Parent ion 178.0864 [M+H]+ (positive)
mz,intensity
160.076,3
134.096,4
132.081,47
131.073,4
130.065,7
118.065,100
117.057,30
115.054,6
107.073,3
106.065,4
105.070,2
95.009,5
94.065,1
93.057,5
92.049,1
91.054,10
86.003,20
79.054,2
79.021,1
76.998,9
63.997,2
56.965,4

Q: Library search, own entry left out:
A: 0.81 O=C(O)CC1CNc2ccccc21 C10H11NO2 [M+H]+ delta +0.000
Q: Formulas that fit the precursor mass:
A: C10H11NO2 (+0.8 ppm)
Q: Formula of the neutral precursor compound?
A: C10H11NO2
Q: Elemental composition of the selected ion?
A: C10H12NO2+
Q: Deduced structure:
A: Cc1ccncc1C1CC1C(=O)O
Q: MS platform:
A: Orbitrap ID-X
Q: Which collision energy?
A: NCE 60%
